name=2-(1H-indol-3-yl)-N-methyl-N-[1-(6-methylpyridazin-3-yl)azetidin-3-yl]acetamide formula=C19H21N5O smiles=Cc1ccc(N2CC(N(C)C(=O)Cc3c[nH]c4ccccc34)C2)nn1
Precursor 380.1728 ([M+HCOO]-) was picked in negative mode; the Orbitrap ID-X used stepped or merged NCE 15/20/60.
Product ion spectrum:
strong (>30%): 334.167
medium (5-30%): 44.998 108.056 [C5H6N3-] 128.050 [C9H6N-] 142.065 [C10H8N-] 148.087 [C8H10N3-]
weak (<5%): 56.050 [C3H6N-] 130.065 [C9H8N-] 146.060 170.060 [C11H8NO-] 187.087 [C11H11N2O-]
